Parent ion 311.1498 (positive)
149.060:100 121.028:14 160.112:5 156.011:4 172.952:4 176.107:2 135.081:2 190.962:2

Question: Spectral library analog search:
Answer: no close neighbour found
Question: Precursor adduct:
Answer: [M+H]+
Question: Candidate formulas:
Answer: C12H19ClN8 (+1.3 ppm), C17H18N4O2 (-1.5 ppm), C8H20FN8O2P (-1.8 ppm), C10H15FN10O (+3.5 ppm); 17 CHNOPSFCl formulas within 5 ppm
Question: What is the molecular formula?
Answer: C17H18N4O2
Question: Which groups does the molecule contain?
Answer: amide, benzene ring, pyridine, imidazole
Question: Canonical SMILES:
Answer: CCOc1ccc(C(=O)Nc2nc3cccnc3n2CC)cc1
Question: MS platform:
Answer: Orbitrap ID-X
Question: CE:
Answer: NCE 30
